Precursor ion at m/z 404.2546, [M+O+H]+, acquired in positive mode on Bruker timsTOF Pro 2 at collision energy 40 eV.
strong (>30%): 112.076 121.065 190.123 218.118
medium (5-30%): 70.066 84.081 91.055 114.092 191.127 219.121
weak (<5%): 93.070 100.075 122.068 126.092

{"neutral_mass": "387.2522", "formula": "C22H33N3O3", "fragments": "218.118 C13H16NO2+; 190.123 C12H16NO+; 121.065 C8H9O+; 114.092 C6H12NO+; 112.076 C6H10NO+; 91.055 C7H7+; 84.081 C5H10N+; 70.066 C4H8N+", "smiles": "CC1C(N2CCOCC2)CCN1Cc1ccccc1OCC(=O)N1CCCC1"}
